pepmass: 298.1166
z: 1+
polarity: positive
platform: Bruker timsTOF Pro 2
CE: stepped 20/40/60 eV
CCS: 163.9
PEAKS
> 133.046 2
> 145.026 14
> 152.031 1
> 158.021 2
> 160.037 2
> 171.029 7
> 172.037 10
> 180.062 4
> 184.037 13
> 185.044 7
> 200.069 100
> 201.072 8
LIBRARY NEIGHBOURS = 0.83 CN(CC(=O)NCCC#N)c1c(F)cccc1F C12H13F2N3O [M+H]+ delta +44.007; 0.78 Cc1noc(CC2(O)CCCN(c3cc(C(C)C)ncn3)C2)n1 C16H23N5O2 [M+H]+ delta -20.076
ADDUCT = [M+H]+
NEUTRAL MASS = 297.1089
CANDIDATE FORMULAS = C14H14F3N3O (+1.4 ppm), C12H19N5S2 (+3.8 ppm), C10H21FN3O2PS (+5.8 ppm), C11H15N5O5 (+6.7 ppm); 32 CHNOPSFCl formulas within 10 ppm
FORMULA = C14H14F3N3O
GROUPS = aniline nitrogen; benzene ring; aryl fluoride
SMILES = CCc1nnc(CN2CCCc3c(F)c(F)cc(F)c32)o1
NAME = 1-[(5-ethyl-1,3,4-oxadiazol-2-yl)methyl]-5,6,8-trifluoro-1,2,3,4-tetrahydroquinoline
